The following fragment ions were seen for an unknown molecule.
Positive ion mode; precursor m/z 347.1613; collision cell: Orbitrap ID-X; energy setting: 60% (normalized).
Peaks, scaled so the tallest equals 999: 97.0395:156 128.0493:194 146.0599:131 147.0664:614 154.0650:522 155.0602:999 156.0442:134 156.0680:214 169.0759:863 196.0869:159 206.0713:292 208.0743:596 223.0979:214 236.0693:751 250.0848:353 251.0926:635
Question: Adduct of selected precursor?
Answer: [M+H]+
Question: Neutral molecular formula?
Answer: C19H18N6O
Question: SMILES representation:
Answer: Cc1cc(C)n(Cc2cccc(C(=O)Nc3cn4cccnc4n3)c2)n1
